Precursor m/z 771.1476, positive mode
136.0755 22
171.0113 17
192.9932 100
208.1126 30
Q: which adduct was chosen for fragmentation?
[M+Na]+
What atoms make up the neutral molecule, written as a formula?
C37H36N2O9S3
Write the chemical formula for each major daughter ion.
192.9932 C7H6NaO3S+; 171.0113 C7H7O3S+
Class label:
Phenylmethylamines
Any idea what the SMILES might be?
CCN(Cc1cccc(S(=O)(=O)[O-])c1)c1ccc(C(=C2C=CC(=[N+](CC)Cc3cccc(S(=O)(=O)O)c3)C=C2)c2ccccc2S(=O)(=O)O)cc1
So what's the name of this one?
Brillant blue
Which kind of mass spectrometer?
Orbitrap ID-X
Which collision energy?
NCE 60
